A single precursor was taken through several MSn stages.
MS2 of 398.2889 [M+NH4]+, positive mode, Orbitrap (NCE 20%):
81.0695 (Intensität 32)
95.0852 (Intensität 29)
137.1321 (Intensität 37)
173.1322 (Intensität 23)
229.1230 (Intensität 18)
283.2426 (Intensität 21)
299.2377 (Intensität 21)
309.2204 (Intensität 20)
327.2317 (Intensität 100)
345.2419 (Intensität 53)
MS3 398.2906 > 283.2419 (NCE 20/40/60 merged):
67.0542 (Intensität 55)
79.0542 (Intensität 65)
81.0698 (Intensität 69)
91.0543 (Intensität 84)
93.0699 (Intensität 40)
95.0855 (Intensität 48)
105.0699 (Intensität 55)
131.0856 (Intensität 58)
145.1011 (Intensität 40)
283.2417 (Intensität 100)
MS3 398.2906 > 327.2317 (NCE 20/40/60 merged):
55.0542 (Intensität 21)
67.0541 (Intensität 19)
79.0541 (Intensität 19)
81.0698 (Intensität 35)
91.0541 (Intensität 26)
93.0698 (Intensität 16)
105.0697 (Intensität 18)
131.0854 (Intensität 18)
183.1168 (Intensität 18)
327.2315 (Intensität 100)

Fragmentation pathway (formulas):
C22H40NO5+ -(CH9NO5)-> C21H31+
C22H40NO5+ -(H9NO3)-> C22H31O2+
FORMULA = C22H36O5
SMILES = C(=CC(=O)O)CCCCC1C(=O)CC(O)C1C=CC(O)CC(C)CCCC
NAME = Limaprost
